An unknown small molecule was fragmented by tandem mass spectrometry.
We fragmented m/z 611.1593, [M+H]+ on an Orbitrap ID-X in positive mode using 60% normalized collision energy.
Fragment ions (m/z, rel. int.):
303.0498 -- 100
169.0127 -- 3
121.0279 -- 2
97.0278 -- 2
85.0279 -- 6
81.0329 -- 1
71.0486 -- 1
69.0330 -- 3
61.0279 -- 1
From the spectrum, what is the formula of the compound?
C27H30O16
Any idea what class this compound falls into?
Phenylpropanoids and polyketides > Flavonoids
Any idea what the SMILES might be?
OC1C(O)C(C)OC(Oc2cc(O)c3c(=O)c(OC4OC(CO)C(O)C(O)C4O)c(-c4ccc(O)cc4)oc3c2O)C1O
Proposed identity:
Sinocrassoside C1
